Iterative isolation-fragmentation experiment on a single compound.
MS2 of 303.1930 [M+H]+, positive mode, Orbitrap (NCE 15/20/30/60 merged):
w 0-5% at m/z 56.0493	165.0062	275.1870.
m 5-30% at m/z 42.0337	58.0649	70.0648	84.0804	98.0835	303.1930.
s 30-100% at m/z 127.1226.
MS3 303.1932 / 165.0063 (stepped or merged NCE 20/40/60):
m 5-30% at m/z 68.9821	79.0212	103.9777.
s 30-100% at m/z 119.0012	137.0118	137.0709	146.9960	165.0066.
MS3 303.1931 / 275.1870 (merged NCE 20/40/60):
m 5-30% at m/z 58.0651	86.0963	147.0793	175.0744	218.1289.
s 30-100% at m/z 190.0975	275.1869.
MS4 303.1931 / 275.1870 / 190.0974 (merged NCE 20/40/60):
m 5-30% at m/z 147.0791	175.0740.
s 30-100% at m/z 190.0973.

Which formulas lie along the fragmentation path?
C15H23N6O+, minus N2 gives C15H23N4O+
1. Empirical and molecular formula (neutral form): C15H22N6O
2. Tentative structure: COc1cccc(-c2cn(CCN3CCN(C)CC3)nn2)n1
